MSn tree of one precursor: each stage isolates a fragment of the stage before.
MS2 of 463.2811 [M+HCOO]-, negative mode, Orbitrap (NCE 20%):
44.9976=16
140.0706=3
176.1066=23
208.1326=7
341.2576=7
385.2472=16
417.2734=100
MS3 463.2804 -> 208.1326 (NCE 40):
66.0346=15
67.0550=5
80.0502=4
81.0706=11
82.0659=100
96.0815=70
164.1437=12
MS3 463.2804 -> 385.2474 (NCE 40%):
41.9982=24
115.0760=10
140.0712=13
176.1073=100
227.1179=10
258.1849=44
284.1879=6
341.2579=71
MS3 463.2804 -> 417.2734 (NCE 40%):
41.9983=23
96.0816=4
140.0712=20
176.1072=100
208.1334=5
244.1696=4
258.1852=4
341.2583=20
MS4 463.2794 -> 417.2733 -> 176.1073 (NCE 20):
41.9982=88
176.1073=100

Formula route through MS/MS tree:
C25H39N2O6- -(C2H6O3)-> C23H33N2O3-
C25H39N2O6- -(CH2O2)-> C24H37N2O4- -(C13H23NO3)-> C11H14NO-
Formula	C24H38N2O4
Smiles	COC(=O)C(CC(C)C)NC(=O)C(CC(C)C)NC(=O)c1ccc(C(C)(C)C)cc1
